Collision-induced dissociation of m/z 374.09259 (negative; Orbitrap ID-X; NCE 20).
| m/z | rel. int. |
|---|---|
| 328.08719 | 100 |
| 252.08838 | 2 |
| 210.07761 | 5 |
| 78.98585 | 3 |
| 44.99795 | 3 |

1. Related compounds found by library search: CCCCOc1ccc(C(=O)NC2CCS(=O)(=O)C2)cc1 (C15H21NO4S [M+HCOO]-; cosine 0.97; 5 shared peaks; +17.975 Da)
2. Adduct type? [M+HCOO]-
3. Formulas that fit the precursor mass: C15H21ClNO3P (-1.1 ppm), C14H19NO6S (+3.3 ppm), C12H16FN5O3S (-4.3 ppm); 30 CHNOPSFCl formulas within 5 ppm
4. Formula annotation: C14H19NO6S
5. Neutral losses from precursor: CH2O2 (formic acid from the adduct) to 328.08719
6. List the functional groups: amide; sulfone; methoxy; benzene ring
7. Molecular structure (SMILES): COc1cc(C(=O)NC2CCS(=O)(=O)C2)cc(OC)c1OC
